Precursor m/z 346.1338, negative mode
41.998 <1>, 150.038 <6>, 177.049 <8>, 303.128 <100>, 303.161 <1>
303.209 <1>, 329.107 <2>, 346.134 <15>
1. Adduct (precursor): [M-H]-
2. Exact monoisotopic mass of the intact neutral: 347.1416
3. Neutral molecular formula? C16H21N5O2S
4. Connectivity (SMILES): N#Cc1c(NC(=O)CN2CCC(NC(N)=O)C2)sc2c1CCCC2
5. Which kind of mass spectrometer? Orbitrap ID-X
6. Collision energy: NCE 30%
